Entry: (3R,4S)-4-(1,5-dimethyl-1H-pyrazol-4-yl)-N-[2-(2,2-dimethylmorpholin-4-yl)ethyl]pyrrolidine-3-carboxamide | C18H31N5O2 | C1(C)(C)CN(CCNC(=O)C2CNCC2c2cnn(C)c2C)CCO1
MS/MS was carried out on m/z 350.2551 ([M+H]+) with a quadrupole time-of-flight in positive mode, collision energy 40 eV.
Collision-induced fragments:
strong (>30%): 98.0603 109.0762 150.1032
medium (5-30%): 121.0764 138.1030 192.1138 206.1297 235.1555
CCS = 189.9
